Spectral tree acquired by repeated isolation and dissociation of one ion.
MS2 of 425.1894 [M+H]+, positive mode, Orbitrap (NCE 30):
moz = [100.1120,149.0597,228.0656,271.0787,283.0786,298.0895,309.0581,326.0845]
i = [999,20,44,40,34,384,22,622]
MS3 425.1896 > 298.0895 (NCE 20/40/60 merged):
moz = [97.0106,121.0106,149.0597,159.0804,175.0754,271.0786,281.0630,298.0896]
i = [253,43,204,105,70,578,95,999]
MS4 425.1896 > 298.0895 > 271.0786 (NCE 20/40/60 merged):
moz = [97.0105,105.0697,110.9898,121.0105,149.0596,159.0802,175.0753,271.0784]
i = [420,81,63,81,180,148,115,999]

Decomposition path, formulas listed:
C24H29N2O3S+ -(C7H13NO)-> C17H16NO2S+ -(CHN)-> C16H15O2S+
1. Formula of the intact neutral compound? C24H28N2O3S
2. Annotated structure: Cc1cc(C)c2c(=O)cc(C(=O)NCC(c3cccs3)N3CCCCCC3)oc2c1
